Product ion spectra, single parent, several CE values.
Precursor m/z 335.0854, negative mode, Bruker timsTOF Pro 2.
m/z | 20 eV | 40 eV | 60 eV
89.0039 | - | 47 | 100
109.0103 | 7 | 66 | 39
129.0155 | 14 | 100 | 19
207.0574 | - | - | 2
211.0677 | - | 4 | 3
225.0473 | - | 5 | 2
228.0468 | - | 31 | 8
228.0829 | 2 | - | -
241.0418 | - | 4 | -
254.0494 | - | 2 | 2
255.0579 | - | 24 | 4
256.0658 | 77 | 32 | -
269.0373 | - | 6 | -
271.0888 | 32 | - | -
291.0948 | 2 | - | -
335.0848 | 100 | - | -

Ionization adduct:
[M-H]-
Which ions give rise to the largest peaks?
271.0888 C15H12FN2O2-; 256.0658 C14H9FN2O2-; 255.0579 C14H8FN2O2-; 228.0468 C13H7FNO2-; 129.0155 C6H3F2O-
Deduce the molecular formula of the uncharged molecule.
C16H14F2N2O4
Candidate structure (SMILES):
COC(=O)N(C)c1ccc(NC(=O)c2c(F)ccc(O)c2F)cc1
